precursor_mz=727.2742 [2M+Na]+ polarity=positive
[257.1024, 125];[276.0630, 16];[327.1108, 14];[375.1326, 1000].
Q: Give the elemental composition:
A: C20H20N2O4
Q: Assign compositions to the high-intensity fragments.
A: 375.1326 C20H20N2NaO4+
Q: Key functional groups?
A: amide; alcohol; nitrile; benzene ring; pyrrolidine
Q: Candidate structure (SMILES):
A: OC1CC(CO)N(C(=O)c2cccc(COc3ccccc3C#N)c2)C1
Q: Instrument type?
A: Bruker timsTOF Pro 2
Q: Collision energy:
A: 60 eV
Q: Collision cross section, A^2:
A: 263.5
